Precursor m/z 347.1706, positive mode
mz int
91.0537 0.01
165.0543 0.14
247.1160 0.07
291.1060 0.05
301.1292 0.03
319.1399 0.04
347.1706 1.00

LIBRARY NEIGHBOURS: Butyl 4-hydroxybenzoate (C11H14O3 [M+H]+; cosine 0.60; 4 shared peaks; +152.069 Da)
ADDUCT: [M+H]+
CANDIDATE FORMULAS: C14H26ClF3N2O2 (-0.5 ppm), C19H29Cl2F (+0.8 ppm), C13H27FO9 (-1.7 ppm), C17H22N4O4 (-2.3 ppm); 28 CHNOPSFCl formulas within 5 ppm
FORMULA: C17H22N4O4
PRECURSOR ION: C17H23N4O4+
FRAGMENTS: 319.1399 C15H19N4O4+; 301.1292 C15H17N4O3+; 165.0543 C9H9O3+
NEUTRAL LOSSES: C2H4 (ethylene) to 319.1399, C2H6O (ethanol) to 301.1292
SMILES: CCOc1ncc(NC(=O)c2ccc(OC)c(OC)c2)c(N(C)C)n1
INSTRUMENT: Orbitrap ID-X
COLLISION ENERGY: NCE 20%
